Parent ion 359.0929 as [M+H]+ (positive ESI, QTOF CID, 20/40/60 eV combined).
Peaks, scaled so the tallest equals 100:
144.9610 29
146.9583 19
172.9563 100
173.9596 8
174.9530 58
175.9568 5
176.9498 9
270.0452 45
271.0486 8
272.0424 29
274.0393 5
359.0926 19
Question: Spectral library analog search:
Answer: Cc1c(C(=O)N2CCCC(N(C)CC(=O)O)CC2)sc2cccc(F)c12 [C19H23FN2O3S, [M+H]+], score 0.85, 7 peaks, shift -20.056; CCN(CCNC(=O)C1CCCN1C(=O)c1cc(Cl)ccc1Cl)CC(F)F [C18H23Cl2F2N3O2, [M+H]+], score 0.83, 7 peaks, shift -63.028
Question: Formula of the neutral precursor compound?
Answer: C16H20Cl2N2O3
Question: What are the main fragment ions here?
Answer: 270.0452 C13H14Cl2NO+, 172.9563 C7H3Cl2O+, 144.9610 C6H3Cl2+
Question: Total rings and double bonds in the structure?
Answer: 7
Question: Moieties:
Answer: carboxylic acid, amide, tertiary amine, benzene ring, aryl chloride
Question: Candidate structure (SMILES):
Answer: CN(CC(=O)O)C1CCCN(C(=O)c2ccc(Cl)c(Cl)c2)CC1
